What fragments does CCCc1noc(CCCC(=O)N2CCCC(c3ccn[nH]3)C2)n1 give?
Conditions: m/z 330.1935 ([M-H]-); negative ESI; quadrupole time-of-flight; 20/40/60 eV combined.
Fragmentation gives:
81.0464 11
125.0722 7
150.1038 100
192.1138 14
204.1146 19
330.1938 21
CCS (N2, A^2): 182.6
